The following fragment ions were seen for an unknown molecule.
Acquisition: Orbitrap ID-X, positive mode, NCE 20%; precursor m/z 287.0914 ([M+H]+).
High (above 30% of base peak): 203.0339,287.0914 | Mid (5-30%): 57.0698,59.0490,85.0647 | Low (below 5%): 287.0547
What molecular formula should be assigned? C16H14O5
NPClassifier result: Shikimates and Phenylpropanoids / Coumarins / Furocoumarins
Which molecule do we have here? (+)-Oxypeucedanin
Structure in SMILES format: C1(C)(C)OC1COc1c2ccoc2cc2oc(=O)ccc12
